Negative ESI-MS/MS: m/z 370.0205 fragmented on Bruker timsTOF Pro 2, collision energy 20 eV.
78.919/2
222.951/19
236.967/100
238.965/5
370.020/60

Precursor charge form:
[M-H]-
Which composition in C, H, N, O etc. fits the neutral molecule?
C17H14BrN3O2
What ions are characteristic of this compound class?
78.919 = bromide
Best-matching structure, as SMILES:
Cc1ccccc1NC(=O)Cn1cnc2ccc(Br)cc2c1=O
